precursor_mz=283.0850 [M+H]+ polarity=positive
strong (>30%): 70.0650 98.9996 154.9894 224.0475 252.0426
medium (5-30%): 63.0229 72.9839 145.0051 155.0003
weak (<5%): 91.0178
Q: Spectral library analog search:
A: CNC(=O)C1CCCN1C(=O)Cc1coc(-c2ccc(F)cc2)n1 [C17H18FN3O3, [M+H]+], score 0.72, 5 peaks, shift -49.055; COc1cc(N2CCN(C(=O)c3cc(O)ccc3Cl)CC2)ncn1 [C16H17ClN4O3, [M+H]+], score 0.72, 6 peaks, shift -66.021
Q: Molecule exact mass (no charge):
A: 282.0771
Q: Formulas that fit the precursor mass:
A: C9H16FN2O5P (-1.3 ppm), C10H16ClFN2O4 (-1.9 ppm), C13H15ClN2O3 (+2.1 ppm), C9H16F2N4S2 (-2.6 ppm); 16 CHNOPSFCl formulas within 5 ppm
Q: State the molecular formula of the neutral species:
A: C13H15ClN2O3
Q: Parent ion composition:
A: C13H16ClN2O3+
Q: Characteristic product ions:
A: 70.0650 = pyrrolinium (proline/pyrrolidine immonium)
Q: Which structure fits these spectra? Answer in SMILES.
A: CNC(=O)C1CCCN1C(=O)c1ccc(O)c(Cl)c1
Q: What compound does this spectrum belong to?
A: 1-(3-chloro-4-hydroxybenzoyl)-N-methylpyrrolidine-2-carboxamide
Q: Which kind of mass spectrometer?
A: Orbitrap ID-X, MSn scans merged into one pseudo-MS2
Q: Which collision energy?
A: NCE 15/20/40/60 merged
